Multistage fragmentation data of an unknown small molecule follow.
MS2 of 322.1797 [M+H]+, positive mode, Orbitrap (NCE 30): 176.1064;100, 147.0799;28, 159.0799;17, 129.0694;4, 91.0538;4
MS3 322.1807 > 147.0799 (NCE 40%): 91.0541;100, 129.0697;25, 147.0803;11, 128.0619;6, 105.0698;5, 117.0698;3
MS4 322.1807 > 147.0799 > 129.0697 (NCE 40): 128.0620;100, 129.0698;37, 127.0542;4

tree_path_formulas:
C21H24NO2+ -(C11H13NO)-> C10H11O+ -(H2O)-> C10H9+
What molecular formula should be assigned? C21H23NO2. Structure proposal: O=C(CCCc1ccccc1)NCCCc1cc2ccccc2o1.
